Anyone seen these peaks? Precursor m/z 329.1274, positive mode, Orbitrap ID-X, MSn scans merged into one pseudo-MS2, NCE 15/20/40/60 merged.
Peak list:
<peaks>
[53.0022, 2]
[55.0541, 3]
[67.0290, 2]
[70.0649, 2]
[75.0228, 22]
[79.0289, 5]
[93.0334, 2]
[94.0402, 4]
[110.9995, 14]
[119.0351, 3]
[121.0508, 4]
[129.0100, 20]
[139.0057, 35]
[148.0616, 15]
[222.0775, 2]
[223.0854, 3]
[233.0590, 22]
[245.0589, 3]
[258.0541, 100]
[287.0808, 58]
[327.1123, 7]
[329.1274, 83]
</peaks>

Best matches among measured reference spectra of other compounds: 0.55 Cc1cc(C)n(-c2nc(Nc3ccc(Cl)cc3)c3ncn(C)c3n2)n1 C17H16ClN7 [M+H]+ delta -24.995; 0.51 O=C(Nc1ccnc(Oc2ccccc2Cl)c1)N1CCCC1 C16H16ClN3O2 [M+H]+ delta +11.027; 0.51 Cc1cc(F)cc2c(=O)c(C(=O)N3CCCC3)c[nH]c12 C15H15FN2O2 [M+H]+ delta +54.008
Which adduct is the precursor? [M+H]+
Neutral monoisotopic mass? 328.1203
Formula: C16H17ClN6
Determine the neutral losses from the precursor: C4H9N (pyrrolidine) to 258.0541
Identify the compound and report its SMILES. Cn1ncc2c(Nc3cccc(Cl)c3)nc(N3CCCC3)nc21
